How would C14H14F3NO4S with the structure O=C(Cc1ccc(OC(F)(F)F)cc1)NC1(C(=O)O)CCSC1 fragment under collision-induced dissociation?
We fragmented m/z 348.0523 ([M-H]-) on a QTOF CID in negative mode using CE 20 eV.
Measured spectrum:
84.991 | 22 (CF3O-)
102.039 | 66 (C4H8NS-)
146.028 | 676 (C5H8NO2S-)
175.038 | 247 (C8H6F3O-)
201.018 | 107
258.075 | 999 (C12H11F3NO2-)
270.075 | 36 (C13H11F3NO2-)
304.063 | 93 (C13H13F3NO2S-)
348.053 | 153 (C14H13F3NO4S-)
